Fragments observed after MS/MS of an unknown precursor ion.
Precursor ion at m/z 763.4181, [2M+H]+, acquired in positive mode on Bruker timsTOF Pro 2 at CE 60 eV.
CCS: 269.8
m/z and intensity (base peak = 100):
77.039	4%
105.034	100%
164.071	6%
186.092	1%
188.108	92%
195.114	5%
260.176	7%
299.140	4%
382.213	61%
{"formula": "C22H27N3O3", "smiles": "C1(N(C)C(=O)c2cc(O)nc(C(C)C)c2)CCN(C(=O)c2ccccc2)CC1"}
